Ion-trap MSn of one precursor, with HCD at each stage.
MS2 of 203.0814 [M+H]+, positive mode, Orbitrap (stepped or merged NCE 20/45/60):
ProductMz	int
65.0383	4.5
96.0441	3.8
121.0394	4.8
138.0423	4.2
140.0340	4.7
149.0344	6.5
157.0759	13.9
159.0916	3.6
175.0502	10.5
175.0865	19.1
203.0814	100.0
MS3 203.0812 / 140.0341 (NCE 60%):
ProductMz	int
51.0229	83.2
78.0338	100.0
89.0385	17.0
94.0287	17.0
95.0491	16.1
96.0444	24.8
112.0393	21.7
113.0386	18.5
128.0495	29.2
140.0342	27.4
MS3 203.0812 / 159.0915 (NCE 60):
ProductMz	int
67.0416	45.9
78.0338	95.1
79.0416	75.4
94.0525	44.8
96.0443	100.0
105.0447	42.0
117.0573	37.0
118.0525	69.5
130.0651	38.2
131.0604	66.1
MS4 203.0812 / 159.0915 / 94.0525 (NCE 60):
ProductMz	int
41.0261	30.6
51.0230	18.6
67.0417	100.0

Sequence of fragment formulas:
C11H11N2O2+, minus CO2 gives C10H11N2+
1. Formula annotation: C11H10N2O2
2. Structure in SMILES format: O=C(O)c1ccc2nc(C3CC3)cn2c1
3. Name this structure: 2-cyclopropylimidazo[1,2-a]pyridine-6-carboxylic acid
